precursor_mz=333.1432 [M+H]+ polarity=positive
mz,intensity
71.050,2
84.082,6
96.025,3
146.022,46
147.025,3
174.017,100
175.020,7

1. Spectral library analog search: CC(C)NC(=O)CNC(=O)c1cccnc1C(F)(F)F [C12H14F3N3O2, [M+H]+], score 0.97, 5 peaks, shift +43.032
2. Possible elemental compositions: C14H24ClF3O3 (-2.1 ppm), C15H19F3N2O3 (+3.5 ppm), C23H21Cl (+8.3 ppm); 62 CHNOPSFCl formulas within 10 ppm
3. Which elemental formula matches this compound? C15H19F3N2O3
4. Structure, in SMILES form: COCC1CN(C(=O)c2cccnc2C(F)(F)F)CC(C)(C)O1
5. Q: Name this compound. 6-(methoxymethyl)-2,2-dimethyl-4-[2-(trifluoromethyl)pyridine-3-carbonyl]morpholine
6. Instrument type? Bruker timsTOF Pro 2
7. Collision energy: 40 eV
